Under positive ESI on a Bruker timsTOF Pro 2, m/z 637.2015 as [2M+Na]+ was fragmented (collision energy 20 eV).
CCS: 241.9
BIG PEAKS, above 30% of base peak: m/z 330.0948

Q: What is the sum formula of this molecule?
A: C13H19F2NO3S
Q: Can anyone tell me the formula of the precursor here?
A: C26H38F4N2NaO6S2+
